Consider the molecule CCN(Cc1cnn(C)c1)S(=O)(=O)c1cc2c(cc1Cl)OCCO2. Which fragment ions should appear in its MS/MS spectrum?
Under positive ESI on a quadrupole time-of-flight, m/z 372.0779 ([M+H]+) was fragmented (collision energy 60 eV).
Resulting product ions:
up to 5%: [68.0498 77.0386 [C6H5+] 83.0606 [C4H7N2+] 97.0757 [C5H9N2+] 138.1030 [C7H12N3+] 138.9949 [C7H4ClO+] 157.0044 [C7H6ClO2+]]
5 to 30%: [112.9793 [C5H2ClO+] 169.0058 [C8H6ClO2+] 185.0003]
over 30%: [95.0607 [C5H7N2+] 124.0873 [C6H10N3+] 140.9741 [C6H2ClO2+]]
CCS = 186.5
